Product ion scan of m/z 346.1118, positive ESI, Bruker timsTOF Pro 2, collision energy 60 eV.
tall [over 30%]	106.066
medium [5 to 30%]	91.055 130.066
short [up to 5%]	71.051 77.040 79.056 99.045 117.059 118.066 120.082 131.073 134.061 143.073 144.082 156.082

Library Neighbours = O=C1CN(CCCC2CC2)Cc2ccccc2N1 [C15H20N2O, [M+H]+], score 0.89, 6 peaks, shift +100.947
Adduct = [M+H]+
Neutral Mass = 345.1035
Formula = C18H19NO4S
Fragments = 144.082 C10H10N+, 130.066 C9H8N+, 106.066 C7H8N+, 91.055 C7H7+, 79.056 C6H7+, 77.040 C6H5+
Smiles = S(=O)(=O)(Cc1ccccc1NC(=O)C1CCOC1)c1ccccc1
